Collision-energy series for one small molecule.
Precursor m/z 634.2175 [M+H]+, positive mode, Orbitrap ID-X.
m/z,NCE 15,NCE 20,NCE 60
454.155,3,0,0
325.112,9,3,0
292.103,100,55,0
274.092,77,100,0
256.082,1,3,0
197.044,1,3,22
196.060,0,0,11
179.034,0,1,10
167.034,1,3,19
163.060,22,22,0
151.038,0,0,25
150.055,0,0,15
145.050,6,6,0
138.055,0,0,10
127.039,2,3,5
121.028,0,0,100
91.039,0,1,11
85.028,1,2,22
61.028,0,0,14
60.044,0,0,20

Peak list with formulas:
292.103 C11H18NO8+; 274.092 C11H16NO7+; 197.044 C9H9O5+; 196.060 C9H10NO4+; 167.034 C8H7O4+; 163.060 C6H11O5+; 150.055 C8H8NO2+; 138.055 C7H8NO2+
Provide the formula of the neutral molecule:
C23H39NO19
Chemical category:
Fatty Acyls
Report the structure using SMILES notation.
CC(=O)NC1C(O)CC(OC2C(O)C(CO)OC(OC(C(O)CO)C(O)C(O)C=O)C2O)(C(=O)O)OC1C(O)C(O)CO
What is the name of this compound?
3'-Sialyllactose
